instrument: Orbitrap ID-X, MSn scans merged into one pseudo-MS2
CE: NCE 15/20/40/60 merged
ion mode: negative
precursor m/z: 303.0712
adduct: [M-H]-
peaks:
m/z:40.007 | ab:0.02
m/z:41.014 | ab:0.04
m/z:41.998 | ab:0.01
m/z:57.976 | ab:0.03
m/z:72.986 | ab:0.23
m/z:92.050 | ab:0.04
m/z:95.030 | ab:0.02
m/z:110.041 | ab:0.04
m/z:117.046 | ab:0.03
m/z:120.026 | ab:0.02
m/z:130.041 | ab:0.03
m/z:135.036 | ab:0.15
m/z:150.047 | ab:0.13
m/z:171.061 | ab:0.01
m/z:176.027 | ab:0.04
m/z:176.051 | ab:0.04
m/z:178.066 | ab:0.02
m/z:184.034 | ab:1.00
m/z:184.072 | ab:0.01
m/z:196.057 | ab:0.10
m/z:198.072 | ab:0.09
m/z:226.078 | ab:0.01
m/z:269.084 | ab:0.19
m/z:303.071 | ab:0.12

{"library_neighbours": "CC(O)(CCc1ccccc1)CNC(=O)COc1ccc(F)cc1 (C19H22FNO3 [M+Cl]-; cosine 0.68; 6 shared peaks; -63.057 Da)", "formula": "C14H13FN4OS", "precursor_ion": "C14H12FN4OS-", "groups": "aniline nitrogen; urea; benzene ring; aryl fluoride", "smiles": "O=C(NNC(=S)Nc1ccc(F)cc1)Nc1ccccc1"}
